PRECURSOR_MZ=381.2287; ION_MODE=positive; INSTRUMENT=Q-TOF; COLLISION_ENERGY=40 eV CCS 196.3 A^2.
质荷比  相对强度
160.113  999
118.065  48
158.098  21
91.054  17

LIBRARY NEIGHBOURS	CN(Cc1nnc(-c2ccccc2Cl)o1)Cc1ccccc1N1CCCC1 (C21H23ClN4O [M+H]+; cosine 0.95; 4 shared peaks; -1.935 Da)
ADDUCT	[M+H]+
FORMULA	C22H28N4O2
FRAGMENTS	160.113 C11H14N+; 118.065 C8H8N+
SMILES	CN(Cc1ccccc1N1CCCC1)C(=O)c1cc(N2CCOCC2)ccn1
